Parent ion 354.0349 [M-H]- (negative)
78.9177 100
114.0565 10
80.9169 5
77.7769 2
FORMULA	C15H18BrNO4
FRAGMENTS	114.0565 C5H8NO2-, 78.9177 Br-
GROUPS	carboxylic acid; amide; methoxy; benzene ring; aryl bromide
SMILES	COc1ccc(CCC(=O)N(CC(=O)O)C2CC2)cc1Br
NAME	2-[3-(3-bromo-4-methoxyphenyl)-N-cyclopropylpropanamido]acetic acid
INSTRUMENT	Bruker timsTOF Pro 2
COLLISION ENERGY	60 eV
CCS	185.0
